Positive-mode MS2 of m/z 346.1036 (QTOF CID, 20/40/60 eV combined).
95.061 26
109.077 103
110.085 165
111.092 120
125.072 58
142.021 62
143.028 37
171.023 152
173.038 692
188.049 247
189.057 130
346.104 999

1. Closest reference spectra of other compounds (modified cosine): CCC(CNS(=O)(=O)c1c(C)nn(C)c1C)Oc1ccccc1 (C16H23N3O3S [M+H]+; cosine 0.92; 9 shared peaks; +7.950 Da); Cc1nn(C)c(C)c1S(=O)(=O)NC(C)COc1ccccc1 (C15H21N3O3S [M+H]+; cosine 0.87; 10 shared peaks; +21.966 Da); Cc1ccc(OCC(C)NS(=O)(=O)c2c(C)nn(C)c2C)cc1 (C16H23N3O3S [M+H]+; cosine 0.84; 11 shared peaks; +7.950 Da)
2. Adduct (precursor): [M+H]+
3. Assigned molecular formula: C14H17F2N3O3S
4. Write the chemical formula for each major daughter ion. 111.092 C6H11N2+; 110.085 C6H10N2+
5. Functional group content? sulfonamide, benzene ring, pyrazole, aryl fluoride
6. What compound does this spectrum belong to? N-[2-(3,4-difluorophenoxy)ethyl]-1,3,5-trimethyl-1H-pyrazole-4-sulfonamide
7. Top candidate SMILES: Cc1nn(C)c(C)c1S(=O)(=O)NCCOc1ccc(F)c(F)c1
